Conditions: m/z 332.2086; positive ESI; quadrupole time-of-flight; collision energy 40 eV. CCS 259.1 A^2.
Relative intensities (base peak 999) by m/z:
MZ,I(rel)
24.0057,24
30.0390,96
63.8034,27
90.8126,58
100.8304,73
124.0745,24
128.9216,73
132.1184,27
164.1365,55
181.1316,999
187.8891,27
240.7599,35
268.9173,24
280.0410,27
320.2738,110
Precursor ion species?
[M+H]+
Formula:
C17H25N5O2
What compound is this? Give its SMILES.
c1(C2OCCC2CNC(=O)c2n[nH]c(C)c2C)c(C)nn(C)c1C
